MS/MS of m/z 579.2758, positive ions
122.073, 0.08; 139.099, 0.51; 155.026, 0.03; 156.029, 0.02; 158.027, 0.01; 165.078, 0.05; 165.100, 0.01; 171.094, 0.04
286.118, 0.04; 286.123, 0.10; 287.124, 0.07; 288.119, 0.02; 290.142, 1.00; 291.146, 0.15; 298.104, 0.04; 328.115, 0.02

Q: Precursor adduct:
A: [2M+H]+
Q: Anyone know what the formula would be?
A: C14H16FN5O
Q: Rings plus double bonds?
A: 9
Q: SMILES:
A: O=C(NCc1cccc(F)c1)NCc1nnc2n1CCC2
Q: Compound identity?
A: 1-[(3-fluorophenyl)methyl]-3-({5H,6H,7H-pyrrolo[2,1-c][1,2,4]triazol-3-yl}methyl)urea
Q: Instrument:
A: Bruker timsTOF Pro 2
Q: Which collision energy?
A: 40 eV
Q: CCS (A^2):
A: 223.7
